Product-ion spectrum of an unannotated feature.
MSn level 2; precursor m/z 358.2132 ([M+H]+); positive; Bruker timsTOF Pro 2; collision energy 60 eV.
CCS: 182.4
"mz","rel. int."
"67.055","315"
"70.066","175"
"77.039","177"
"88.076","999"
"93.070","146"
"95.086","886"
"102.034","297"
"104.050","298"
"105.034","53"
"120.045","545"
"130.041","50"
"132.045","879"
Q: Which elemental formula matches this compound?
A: C20H27N3O3
Q: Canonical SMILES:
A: C1(CNC(=O)COc2ccccc2C#N)(N2CCOCC2)CCCCC1
